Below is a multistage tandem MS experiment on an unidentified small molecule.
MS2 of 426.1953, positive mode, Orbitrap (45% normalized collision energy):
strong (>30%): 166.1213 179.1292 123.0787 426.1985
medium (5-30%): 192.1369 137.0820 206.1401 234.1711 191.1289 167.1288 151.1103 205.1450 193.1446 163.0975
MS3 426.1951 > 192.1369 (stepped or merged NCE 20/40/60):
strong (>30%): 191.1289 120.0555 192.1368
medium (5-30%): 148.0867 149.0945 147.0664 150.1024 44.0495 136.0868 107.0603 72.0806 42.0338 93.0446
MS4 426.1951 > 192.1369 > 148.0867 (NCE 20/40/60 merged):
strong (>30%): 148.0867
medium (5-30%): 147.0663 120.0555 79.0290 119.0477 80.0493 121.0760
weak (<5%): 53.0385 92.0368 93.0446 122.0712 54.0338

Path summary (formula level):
C22H28N5O2S+ -(C12H12NO2S)-> C10H16N4+ -(C2H6N)-> C8H10N3+
1. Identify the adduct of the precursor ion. [M+H]+
2. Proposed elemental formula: C22H27N5O2S
3. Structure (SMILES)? CCN(CC)c1ccc(N2CCN(S(=O)(=O)c3ccc4ccccc4c3)CC2)nn1
